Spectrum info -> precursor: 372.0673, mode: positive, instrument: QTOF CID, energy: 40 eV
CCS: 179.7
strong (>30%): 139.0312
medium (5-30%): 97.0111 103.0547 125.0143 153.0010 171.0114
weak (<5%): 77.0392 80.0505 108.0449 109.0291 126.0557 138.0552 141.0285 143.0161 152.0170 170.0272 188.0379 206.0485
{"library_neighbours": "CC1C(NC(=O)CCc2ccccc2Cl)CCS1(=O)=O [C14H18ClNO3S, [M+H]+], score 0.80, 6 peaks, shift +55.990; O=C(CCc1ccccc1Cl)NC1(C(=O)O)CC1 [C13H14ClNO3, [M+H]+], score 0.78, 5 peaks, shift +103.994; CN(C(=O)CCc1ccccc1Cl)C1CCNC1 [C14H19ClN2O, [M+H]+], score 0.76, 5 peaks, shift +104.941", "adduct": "[M+H]+", "candidate_formulas": "C16H18ClNO5S (+1.6 ppm), C10H16ClF5N3O2P (+3.1 ppm), C14H9N7O6 (-3.8 ppm), C9H14F5N3O5S (+7.0 ppm); 149 CHNOPSFCl formulas within 10 ppm", "formula": "C16H18ClNO5S", "precursor_ion": "C16H19ClNO5S+", "fragments": "153.0010 C7H5O2S+; 139.0312 C8H8Cl+; 103.0547 C8H7+", "rdbe": "8", "smiles": "O=C(O)C1CCS(=O)(=O)C12CN(C(=O)CCc1ccccc1Cl)C2", "name": "2-[3-(2-chlorophenyl)propanoyl]-5,5-dioxo-5lambda6-thia-2-azaspiro[3.4]octane-8-carboxylic acid"}
